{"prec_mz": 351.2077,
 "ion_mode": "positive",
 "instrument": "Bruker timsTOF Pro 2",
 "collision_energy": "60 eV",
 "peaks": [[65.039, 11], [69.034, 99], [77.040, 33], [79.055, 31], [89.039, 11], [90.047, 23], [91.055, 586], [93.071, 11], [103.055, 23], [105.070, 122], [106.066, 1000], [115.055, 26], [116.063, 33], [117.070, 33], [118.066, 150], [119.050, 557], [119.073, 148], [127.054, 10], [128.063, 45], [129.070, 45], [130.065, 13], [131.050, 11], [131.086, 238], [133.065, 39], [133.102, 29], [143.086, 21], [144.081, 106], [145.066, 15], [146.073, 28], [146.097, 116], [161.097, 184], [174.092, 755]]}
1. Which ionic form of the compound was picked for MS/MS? [M+H]+
2. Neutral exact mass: 350.1994
3. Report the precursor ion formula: C22H27N2O2+
4. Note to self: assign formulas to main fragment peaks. 174.092 C11H12NO+, 161.097 C11H13O+, 131.086 C10H11+, 119.073 C8H9N+, 119.050 C8H7O+, 118.066 C8H8N+, 106.066 C7H8N+, 91.055 C7H7+
5. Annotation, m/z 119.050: C8H7O+
6. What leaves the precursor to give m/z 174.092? C11H15NO
7. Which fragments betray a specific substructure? 91.055 = benzyl/tropylium
8. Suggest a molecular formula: C22H26N2O2
9. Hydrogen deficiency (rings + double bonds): 11
10. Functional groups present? lactam, secondary amine, benzene ring
11. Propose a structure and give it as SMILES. c1cc(CNCc2cccc3c2OC(C)(C)C3)ccc1N1CCCC1=O
